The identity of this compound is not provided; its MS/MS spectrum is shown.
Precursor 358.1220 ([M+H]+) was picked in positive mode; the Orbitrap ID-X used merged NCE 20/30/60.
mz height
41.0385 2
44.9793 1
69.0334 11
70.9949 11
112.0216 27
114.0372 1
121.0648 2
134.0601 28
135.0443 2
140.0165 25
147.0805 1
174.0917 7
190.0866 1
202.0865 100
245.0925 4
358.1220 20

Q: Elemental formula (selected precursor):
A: C18H20N3O3S+
Q: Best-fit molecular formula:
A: C18H19N3O3S
Q: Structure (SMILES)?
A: COc1ccc(-c2nc(CCNC(=O)c3sc(C)nc3C)co2)cc1
